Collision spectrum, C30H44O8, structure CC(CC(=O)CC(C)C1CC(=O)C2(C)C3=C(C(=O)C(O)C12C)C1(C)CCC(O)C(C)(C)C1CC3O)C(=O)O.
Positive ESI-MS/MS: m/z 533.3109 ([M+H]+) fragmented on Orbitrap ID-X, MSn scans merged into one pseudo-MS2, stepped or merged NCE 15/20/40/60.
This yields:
medium, 5-30%: 121.1007 [C9H13+] 139.0749 [C8H11O2+]. large, 30-100%: 69.0331 [C4H5O+] 451.2842 [C29H39O4+] 461.2681 [C30H37O4+] 479.2790 [C30H39O5+] 497.2893 [C30H41O6+] 515.3002 [C30H43O7+].
